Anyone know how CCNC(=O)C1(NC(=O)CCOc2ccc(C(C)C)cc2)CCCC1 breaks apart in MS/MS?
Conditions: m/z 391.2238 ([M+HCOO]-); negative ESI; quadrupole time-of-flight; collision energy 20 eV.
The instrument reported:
strong (>30%): 209.1292 135.0819
medium (5-30%): 345.2177
CCS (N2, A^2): 202.5
